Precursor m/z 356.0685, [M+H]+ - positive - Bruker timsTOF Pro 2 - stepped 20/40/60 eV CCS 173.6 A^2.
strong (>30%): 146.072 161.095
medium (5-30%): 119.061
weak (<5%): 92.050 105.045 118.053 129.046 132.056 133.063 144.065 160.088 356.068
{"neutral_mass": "355.0602", "precursor_ion": "C15H13F3N3O2S+", "fragments": "146.072 C8H8N3+, 132.056 C7H6N3+, 119.061 C7H7N2+", "formula": "C15H12F3N3O2S", "rdbe": "10", "groups": "aniline nitrogen, nitrile, sulfonamide, benzene ring, aryl fluoride", "smiles": "CCNc1ccc(C#N)cc1NS(=O)(=O)c1ccc(F)c(F)c1F", "name": "N-[5-cyano-2-(ethylamino)phenyl]-2,3,4-trifluorobenzene-1-sulfonamide"}
